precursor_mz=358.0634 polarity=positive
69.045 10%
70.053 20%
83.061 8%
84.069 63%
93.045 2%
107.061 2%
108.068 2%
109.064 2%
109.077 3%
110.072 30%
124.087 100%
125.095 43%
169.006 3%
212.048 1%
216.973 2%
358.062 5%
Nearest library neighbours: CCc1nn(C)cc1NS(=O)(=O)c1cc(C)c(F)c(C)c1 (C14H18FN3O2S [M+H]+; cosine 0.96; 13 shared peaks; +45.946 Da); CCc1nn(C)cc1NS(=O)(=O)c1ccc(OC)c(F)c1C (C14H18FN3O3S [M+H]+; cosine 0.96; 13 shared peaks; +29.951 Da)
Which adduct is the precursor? [M+H]+
Formula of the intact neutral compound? C14H16ClN3O4S
Q: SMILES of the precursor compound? CCc1nn(C)cc1NS(=O)(=O)c1cc2c(cc1Cl)OCCO2
Instrument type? Bruker timsTOF Pro 2
Energy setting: 40 eV
CCS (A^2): 181.7
